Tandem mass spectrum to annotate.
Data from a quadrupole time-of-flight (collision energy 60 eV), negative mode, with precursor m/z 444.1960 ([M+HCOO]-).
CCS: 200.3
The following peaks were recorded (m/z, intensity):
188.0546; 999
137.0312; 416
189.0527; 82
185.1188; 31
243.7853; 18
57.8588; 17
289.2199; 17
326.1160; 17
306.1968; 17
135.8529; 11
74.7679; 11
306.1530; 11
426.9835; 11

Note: [M+HCOO]- assumed; M = 444.1960 - 44.9982 = 399.1978 Da.
Within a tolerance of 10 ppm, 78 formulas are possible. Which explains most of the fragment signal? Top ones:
C22H29N3O2S -0.6 ppm, 96%
C20H31FNO4P +0.8 ppm, 96%
C15H29N9S2 -2.3 ppm, 96%
C11H26FN9O6 -3.0 ppm, 96%
C15H26FN9OS +3.2 ppm, 96%
Coverage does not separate C22H29N3O2S from C15H29N9S2; the formula is C22H29N3O2S (-0.6 ppm, RDBE 10).
Going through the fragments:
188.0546 C11H10NS-, loss of C12H20N2O4
137.0312 C7H7NS-, loss of C16H23N2O4
Explained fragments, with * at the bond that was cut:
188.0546 *c1c(-n2cccc2)sc2c1CCC2
Final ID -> c1ccn(-c2sc3c(c2C(=O)N2CCCC(CNC(=O)C(C)C)C2)CCC3)c1 | C22H29N3O2S
